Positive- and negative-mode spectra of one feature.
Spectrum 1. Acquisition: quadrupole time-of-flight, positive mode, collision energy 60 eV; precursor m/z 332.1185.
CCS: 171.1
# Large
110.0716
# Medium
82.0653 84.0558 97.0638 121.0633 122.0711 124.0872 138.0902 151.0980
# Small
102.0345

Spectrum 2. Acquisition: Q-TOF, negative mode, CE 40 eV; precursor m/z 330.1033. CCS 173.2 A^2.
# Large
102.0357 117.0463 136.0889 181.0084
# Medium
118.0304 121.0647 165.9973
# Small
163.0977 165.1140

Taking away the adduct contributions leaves 331.1112 from 332.1185 as [M+H]+; 331.1106 from 330.1033 as [M-H]-.
{"formula": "C15H17N5O2S", "fragments": "from the [M-H]- precursor, 181.0084 C7H5N2O2S-; 165.9973 C7H4NO2S-; 136.0889 C7H10N3-; 117.0463 C7H5N2-; 102.0357 C7H4N-", "smiles": "C1CN(S(=O)(=O)c2ccccc2C#N)CCC1c1n[nH]c(C)n1"}
